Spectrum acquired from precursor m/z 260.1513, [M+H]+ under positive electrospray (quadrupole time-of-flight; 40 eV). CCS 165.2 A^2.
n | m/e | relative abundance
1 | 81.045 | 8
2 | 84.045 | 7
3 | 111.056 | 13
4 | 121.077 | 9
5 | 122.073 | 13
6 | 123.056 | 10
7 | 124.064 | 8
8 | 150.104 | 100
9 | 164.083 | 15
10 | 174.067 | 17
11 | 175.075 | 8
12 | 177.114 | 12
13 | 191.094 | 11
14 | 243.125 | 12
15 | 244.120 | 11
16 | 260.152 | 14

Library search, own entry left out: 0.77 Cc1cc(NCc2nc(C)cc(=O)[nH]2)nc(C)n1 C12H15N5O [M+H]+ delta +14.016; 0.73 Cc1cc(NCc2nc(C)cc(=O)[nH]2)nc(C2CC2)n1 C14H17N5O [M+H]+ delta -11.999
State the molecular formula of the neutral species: C13H17N5O
Ion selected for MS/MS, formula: C13H18N5O+
Top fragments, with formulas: 244.120 C12H14N5O+; 243.125 C13H15N4O+; 150.104 C8H12N3+; 122.073 C6H8N3+; 111.056 C5H7N2O+
What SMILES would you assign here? Cc1cc(=O)[nH]c(CNc2ccnc(C(C)C)n2)n1
